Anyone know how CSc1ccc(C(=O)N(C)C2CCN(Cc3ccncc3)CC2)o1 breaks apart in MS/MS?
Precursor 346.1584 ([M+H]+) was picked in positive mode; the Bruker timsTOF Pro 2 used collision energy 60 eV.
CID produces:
Mass: 80.0503,85.0113,92.0502,106.0657,119.0619,121.0767,147.0999,175.1235
intensity: 8,20,100,21,8,10,9,12
ann: C5H6N+,C4H5S+,C6H6N+,C7H8N+,C7H7N2+,C7H9N2+,-,C11H15N2+
CCS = 185.8
